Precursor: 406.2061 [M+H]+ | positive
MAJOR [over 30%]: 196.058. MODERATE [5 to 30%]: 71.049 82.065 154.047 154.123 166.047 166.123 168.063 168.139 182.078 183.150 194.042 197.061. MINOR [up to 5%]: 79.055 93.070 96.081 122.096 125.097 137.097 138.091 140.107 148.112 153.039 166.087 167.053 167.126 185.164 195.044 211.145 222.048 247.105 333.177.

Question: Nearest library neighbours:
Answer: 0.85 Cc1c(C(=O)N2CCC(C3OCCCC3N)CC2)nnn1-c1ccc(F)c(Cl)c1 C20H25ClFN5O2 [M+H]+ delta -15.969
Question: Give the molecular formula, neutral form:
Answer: C20H25F2N5O2
Question: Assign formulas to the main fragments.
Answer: 222.048 C10H6F2N3O+; 183.150 C10H19N2O+; 168.139 C10H18NO+; 166.123 C10H16NO+; 154.123 C9H16NO+; 96.081 C6H10N+; 82.065 C5H8N+; 71.049 C4H7O+
Question: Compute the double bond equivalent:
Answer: 10
Question: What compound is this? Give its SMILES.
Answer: c1(F)ccc(-n2nnc(C(=O)N3CCC(C4OCCCC4N)CC3)c2C)cc1F
Question: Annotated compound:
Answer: 2-{1-[1-(3,4-difluorophenyl)-5-methyl-1H-1,2,3-triazole-4-carbonyl]piperidin-4-yl}oxan-3-amine
Question: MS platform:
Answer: Bruker timsTOF Pro 2
Question: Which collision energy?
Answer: 40 eV
Question: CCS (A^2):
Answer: 198.5
